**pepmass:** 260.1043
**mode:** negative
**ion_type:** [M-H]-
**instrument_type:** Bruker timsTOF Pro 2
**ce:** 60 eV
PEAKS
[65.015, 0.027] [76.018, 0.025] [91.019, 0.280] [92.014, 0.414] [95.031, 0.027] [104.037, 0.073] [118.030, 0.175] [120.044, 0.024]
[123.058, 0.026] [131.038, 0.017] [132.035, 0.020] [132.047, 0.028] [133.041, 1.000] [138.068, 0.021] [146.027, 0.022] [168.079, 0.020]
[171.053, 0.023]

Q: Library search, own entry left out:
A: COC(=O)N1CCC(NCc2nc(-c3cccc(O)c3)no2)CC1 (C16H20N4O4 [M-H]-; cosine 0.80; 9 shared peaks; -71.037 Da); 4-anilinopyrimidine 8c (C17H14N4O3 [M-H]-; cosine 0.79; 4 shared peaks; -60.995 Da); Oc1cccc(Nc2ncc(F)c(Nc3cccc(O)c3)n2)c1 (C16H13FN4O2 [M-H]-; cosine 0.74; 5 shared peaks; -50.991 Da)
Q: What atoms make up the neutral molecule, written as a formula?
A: C13H15N3O3
Q: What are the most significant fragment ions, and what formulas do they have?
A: 133.041 C7H5N2O-; 91.019 C6H3O-
Q: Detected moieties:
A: phenol, secondary amine, benzene ring
Q: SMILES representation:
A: Oc1cccc(-c2noc(CNC3CCOC3)n2)c1
Q: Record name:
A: 3-(5-{[(oxolan-3-yl)amino]methyl}-1,2,4-oxadiazol-3-yl)phenol
